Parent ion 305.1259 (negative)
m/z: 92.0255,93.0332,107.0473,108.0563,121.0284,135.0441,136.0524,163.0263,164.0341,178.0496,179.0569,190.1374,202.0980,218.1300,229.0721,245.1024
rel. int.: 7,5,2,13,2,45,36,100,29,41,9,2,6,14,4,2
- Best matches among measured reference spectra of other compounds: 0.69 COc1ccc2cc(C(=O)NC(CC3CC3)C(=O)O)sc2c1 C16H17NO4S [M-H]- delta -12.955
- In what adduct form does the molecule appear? [M-H]-
- So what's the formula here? C14H18N4O4
- Precursor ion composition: C14H17N4O4-
- Main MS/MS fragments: 179.0569 C7H7N4O2-; 163.0263 C6H3N4O2-; 93.0332 C6H5O-
- Best-matching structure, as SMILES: Cn1c(=O)[nH]c(=O)c2[nH]c(CC3(CC(=O)O)CCCC3)nc21
- MS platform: Bruker timsTOF Pro 2
- Energy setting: 60 eV
- Collision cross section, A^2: 170.1
